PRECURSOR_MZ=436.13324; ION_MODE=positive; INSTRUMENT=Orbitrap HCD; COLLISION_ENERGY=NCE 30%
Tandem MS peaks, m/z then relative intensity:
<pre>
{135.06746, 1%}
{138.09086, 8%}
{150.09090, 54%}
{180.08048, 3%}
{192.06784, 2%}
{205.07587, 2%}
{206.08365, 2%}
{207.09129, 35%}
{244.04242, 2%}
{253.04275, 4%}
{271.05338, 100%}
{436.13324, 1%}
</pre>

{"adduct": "[M+H]+", "precursor_ion": "C23H22N3O4S+", "formula": "C23H21N3O4S", "rdbe": "15", "groups": "amide, methoxy, sulfonamide, benzene ring", "smiles": "Cc1ccc(OC)c(NC(=O)CN2N=C(c3ccccc3)c3ccccc3S2(=O)=O)c1"}
